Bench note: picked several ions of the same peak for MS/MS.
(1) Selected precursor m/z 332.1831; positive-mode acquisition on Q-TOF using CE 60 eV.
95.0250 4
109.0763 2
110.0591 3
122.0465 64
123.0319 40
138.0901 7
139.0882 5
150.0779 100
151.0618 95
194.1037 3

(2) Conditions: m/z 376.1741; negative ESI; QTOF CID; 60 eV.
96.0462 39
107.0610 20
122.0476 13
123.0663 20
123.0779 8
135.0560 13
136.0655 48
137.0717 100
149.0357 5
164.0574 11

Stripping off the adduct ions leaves 331.1758 from 332.1831 as [M+H]+, 331.1759 from 376.1741 as [M+HCOO]-.
Q: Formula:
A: C15H21N7O2
Q: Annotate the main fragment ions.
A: from the [M+HCOO]- precursor, 137.0717 C7H9N2O-, 135.0560 C7H7N2O-, 122.0476 C4H4N5-, 107.0610 C6H7N2-, 96.0462 C5H6NO-
Q: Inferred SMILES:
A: Cc1n[nH]c(C)c1C1COCCN1C(=O)c1nc2n(n1)CCCN2
